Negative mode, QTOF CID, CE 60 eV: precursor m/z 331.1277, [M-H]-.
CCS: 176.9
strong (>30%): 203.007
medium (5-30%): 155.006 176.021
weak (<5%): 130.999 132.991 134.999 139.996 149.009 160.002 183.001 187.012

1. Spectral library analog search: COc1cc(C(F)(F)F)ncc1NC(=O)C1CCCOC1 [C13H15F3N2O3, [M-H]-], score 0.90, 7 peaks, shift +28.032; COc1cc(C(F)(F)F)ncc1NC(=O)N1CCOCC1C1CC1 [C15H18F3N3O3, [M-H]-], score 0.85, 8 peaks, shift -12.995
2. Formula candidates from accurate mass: C10H25N2O8P (+0.4 ppm), C15H19F3N2O3 (+0.6 ppm), C13H21F5N2S (+1.3 ppm), C14H25N2O3PS (+7.9 ppm), C14H27Cl2FO3 (+8.6 ppm); 61 CHNOPSFCl formulas within 10 ppm
3. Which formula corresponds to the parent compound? C15H19F3N2O3
4. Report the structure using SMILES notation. COc1cc(C(F)(F)F)ncc1NC(=O)CCC1CCCOC1
